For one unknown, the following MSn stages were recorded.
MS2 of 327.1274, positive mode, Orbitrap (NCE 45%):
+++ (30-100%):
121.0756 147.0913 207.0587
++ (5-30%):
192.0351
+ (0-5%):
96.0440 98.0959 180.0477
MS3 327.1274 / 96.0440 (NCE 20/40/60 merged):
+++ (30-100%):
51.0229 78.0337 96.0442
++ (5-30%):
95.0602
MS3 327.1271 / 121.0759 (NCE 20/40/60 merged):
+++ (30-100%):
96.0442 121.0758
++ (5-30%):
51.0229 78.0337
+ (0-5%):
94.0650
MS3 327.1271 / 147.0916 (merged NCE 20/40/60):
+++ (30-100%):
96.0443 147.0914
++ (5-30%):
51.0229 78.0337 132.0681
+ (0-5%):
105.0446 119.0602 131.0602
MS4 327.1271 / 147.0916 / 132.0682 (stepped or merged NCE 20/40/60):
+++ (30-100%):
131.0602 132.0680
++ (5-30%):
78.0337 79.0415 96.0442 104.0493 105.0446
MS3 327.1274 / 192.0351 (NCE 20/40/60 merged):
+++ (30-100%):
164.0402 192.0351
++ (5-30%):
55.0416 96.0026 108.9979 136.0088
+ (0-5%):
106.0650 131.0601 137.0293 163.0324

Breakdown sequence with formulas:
C17H19N4OS+, minus C10H10N2OS gives C7H9N2+
C17H19N4OS+, minus C8H8N2OS gives C9H11N2+, minus CH3 gives C8H8N2+
C17H19N4OS+, minus C8H11N2 gives C9H8N2OS+
{"adduct": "[M+H]+", "formula": "C17H18N4OS", "smiles": "COc1ccc2sc(N3CCN(c4ccccn4)CC3)nc2c1"}
